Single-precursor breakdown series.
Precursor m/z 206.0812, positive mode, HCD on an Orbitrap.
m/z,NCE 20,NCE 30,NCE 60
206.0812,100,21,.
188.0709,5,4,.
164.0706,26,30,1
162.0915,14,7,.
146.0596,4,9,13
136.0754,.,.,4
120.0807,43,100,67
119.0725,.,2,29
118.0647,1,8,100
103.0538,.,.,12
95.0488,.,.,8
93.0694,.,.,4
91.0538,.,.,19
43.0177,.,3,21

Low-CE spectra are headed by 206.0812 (C11H12NO3+); high-CE spectra are headed by 118.0647 (C8H8N+).
1. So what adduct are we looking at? [M+H]+
2. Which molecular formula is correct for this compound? C11H11NO3
3. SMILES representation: CC(=O)N1CCc2cc(C(=O)O)ccc21
